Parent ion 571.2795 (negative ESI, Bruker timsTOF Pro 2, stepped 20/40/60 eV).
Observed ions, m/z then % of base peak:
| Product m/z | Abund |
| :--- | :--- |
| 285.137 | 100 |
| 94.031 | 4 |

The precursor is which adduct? [2M-H]-
Molecular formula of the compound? C15H18N4O2
Proposed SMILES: Cn1nc(C2CCCC2)cc1NC(=O)c1cncc(O)c1
